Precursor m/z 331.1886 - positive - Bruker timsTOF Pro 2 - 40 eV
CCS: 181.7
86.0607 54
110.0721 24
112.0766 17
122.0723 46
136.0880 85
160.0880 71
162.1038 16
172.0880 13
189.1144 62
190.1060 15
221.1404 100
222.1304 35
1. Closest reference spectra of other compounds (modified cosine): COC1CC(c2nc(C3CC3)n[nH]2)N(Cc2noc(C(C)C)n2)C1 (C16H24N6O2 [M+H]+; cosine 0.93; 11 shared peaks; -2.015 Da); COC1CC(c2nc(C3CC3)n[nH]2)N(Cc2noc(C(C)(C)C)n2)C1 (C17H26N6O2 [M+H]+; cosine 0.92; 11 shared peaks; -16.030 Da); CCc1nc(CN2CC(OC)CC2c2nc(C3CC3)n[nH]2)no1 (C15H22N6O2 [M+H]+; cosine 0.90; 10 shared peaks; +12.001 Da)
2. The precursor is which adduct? [M+H]+
3. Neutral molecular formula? C16H22N6O2
4. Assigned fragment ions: 221.1404 C11H17N4O+, 160.0880 C9H10N3+, 136.0880 C7H10N3+
5. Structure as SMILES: [nH]1nc(C2CC2)nc1C1CC(OC)CN1Cc1noc(C2CC2)n1
